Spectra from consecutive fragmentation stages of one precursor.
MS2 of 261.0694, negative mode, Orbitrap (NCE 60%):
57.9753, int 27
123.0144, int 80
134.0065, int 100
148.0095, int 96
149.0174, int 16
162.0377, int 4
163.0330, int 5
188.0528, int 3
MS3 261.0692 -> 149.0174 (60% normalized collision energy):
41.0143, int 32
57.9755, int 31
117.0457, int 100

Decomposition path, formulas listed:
C13H13N2O2S- -(C6H8O2)-> C7H5N2S-
{"adduct": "[M-H]-", "formula": "C13H14N2O2S", "smiles": "c1cccc2sc(N3CCC(C(=O)O)CC3)nc12", "name": "1-(1,3-benzothiazol-2-yl)piperidine-4-carboxylic acid"}
